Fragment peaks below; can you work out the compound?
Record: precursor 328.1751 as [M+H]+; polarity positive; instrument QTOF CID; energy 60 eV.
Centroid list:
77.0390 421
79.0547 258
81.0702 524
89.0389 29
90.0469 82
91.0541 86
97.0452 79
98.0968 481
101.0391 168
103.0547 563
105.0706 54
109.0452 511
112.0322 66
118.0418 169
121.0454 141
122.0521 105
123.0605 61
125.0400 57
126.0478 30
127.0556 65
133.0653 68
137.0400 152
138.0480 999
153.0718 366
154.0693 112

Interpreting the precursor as [M+H]+ gives M = 328.1751 - 1.0073, i.e. 327.1678 Da.
Candidates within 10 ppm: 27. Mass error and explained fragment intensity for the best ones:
C17H26FNO2S +3.0 ppm, 100%
C14H22FN5O3 -8.7 ppm, 98%
C17H23F2NO3 +9.9 ppm, 100%
Fragment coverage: C17H26FNO2S equals C17H23F2NO3. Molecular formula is C17H26FNO2S (+3.0 ppm, RDBE 5).
The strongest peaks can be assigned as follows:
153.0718 C9H10FO+, loss of C8H17NOS
138.0480 C8H7FO+, loss of C9H20NOS
109.0452 C7H6F+, loss of C10H21NO2S; fluorobenzyl
103.0547 C8H7+, loss of C9H20FNO2S
98.0968 C6H12N+, loss of C11H15FO2S
81.0702 C6H9+, loss of C11H18FNO2S
77.0390 C6H5+, loss of C11H22FNO2S; phenyl
Solution: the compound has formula C17H26FNO2S and SMILES CCS(=O)C1CCCCC1NC(C)c1ccc(F)c(OC)c1.
